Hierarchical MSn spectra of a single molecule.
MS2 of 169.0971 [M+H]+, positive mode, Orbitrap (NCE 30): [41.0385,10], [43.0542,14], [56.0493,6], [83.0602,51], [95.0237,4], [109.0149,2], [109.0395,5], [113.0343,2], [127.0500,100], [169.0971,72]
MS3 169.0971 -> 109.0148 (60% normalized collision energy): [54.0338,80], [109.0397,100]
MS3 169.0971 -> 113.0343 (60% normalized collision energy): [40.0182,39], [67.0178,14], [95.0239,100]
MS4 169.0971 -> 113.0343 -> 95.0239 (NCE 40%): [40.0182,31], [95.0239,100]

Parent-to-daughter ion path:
C8H13N2O2+ -(C3H10N)-> C5H3NO2+
C8H13N2O2+ -(C4H8)-> C4H5N2O2+ -(H2O)-> C4H3N2O+
Assigned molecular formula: C8H12N2O2
Deduced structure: CC(C)c1cc(C(=O)O)n(C)n1
